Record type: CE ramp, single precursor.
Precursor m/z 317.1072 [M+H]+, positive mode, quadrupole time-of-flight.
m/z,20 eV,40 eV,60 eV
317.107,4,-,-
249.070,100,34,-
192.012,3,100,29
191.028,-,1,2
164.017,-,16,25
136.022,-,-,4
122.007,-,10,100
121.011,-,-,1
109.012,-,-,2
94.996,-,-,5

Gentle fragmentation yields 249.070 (C12H13N2O2S+) as the main ion, while stronger fragmentation makes 122.007 (C6H4NS+) the main ion.
Fragments: 249.070 C12H13N2O2S+, 192.012 C9H6NO2S+, 164.017 C8H6NOS+, 122.007 C6H4NS+
Formula: C15H16N4O2S
Smiles: CC(Cn1ccnc1)NC(=O)c1ccc2c(c1)NC(=O)CS2
